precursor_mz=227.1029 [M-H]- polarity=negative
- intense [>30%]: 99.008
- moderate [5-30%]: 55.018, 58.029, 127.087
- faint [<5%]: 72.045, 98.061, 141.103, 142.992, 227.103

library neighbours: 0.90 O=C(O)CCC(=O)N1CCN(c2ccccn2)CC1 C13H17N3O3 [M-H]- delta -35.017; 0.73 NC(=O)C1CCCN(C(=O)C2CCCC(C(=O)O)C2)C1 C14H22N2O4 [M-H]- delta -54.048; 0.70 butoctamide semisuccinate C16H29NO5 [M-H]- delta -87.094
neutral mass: 228.1110
formula: C10H16N2O4
fragments: 127.087 C6H11N2O-; 99.008 C4H3O3-; 55.018 C3H3O-
smiles: C(C)(=O)N1CCN(C(=O)CCC(=O)O)CC1
instrument: Orbitrap ID-X
collision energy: 30% (normalized)
